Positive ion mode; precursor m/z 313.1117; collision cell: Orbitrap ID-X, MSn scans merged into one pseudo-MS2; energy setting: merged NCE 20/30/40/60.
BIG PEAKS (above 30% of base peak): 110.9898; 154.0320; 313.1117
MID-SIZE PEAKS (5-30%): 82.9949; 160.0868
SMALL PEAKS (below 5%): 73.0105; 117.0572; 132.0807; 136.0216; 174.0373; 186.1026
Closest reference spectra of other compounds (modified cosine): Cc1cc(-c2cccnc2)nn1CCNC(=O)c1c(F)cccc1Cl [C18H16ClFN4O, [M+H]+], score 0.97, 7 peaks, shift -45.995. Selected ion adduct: [M+H]+. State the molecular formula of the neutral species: C16H16N4OS. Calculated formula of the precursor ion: C16H17N4OS+. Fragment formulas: 186.1026 C11H12N3+; 160.0868 C9H10N3+; 154.0320 C7H8NOS+; 110.9898 C5H3OS+; 82.9949 C4H3S+. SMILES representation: Cc1cc(-c2cccnc2)nn1CCNC(=O)c1ccsc1.
